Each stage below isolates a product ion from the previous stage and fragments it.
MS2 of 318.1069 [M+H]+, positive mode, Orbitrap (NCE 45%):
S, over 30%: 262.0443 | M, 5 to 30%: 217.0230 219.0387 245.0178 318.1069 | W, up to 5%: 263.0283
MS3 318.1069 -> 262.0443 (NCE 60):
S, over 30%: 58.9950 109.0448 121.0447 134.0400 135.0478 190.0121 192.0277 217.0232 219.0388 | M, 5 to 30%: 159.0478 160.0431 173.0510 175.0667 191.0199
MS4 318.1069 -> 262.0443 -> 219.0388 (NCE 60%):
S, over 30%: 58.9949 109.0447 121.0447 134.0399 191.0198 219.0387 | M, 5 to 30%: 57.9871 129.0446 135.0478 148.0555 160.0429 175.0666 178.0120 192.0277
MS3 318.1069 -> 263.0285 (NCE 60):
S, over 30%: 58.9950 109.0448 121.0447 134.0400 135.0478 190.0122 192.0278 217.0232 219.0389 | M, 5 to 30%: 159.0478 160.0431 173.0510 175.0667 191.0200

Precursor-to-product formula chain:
C16H17FN3OS+ -(C4H8)-> C12H9FN3OS+ -(CHNO)-> C11H8FN2S+
C16H17FN3OS+ -(CH10FN)-> C15H7N2OS+
Best-fit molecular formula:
C16H16FN3OS
Elucidated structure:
s1cc(C(=O)NC(C)(C)C)n2cc(-c3ccc(F)cc3)nc12
